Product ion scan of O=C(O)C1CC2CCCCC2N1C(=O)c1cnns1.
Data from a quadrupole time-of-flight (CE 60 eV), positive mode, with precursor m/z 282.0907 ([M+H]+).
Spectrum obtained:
over 30%: 77.0387 [C6H5+], 79.0546 [C6H7+], 81.0706 [C6H9+], 91.0542 [C7H7+], 105.0699 [C8H9+] | 5 to 30%: 84.9749, 95.0857 [C7H11+], 122.0967 [C8H12N+]
